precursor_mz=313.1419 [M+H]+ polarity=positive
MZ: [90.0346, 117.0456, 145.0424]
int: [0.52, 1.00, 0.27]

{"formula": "C15H16N6O2", "fragments": "117.0456 C7H5N2+", "smiles": "c1n[nH]c(C2CC(OC)CN2C(=O)c2cccc3[nH]ncc23)n1", "name": "4-[(2S,4R)-4-methoxy-2-(1H-1,2,4-triazol-5-yl)pyrrolidine-1-carbonyl]-1H-indazole", "instrument": "Bruker timsTOF Pro 2", "collision_energy": "60 eV", "ccs": "171.1"}
